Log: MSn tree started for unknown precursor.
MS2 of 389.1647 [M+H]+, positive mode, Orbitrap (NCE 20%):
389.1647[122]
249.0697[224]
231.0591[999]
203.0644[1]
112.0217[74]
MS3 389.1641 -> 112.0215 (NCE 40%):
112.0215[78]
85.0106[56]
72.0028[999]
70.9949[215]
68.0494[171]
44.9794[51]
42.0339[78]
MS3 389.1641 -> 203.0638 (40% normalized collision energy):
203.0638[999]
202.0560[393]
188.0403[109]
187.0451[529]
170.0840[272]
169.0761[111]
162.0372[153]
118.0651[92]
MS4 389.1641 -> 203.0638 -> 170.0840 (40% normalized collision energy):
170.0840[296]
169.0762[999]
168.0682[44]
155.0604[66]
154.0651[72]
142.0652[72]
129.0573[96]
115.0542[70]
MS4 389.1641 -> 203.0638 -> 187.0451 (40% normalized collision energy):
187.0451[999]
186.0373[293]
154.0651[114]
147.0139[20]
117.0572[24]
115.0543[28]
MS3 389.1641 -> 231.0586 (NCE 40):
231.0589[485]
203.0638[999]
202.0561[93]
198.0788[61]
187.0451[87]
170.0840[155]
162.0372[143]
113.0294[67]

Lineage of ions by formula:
C19H25N4O3S+ -(C14H19N3O3)-> C5H6NS+
C19H25N4O3S+ -(C8H14N2O3)-> C11H11N2S+ -(HS)-> C11H10N2+
C19H25N4O3S+ -(C8H14N2O3)-> C11H11N2S+ -(H2N)-> C11H9NS+
C19H25N4O3S+ -(C7H14N2O2)-> C12H11N2OS+
What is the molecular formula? C19H24N4O3S. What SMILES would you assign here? COCC(=O)N1CCN(C(=O)c2cccc(NCc3nc(C)cs3)c2)CC1.
